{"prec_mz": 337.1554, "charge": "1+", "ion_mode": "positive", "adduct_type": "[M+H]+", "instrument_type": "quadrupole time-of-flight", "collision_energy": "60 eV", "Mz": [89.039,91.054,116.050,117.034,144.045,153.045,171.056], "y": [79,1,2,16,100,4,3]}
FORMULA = C20H20N2O3
SMILES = Cc1cccc(OC(C)CNC(=O)c2cc3ccccc3c(=O)[nH]2)c1
